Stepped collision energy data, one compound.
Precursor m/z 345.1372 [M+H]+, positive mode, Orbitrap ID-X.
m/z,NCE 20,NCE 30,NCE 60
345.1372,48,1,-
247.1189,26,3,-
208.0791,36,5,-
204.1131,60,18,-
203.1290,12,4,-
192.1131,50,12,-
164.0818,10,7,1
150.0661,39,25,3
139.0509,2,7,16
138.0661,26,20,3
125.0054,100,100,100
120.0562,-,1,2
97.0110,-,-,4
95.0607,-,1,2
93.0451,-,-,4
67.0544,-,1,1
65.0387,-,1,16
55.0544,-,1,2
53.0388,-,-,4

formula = C17H20N4O2S
smiles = Cc1ccc(C(=O)NC(C)C2CN(C(=O)c3ccc(C)s3)C2)nn1
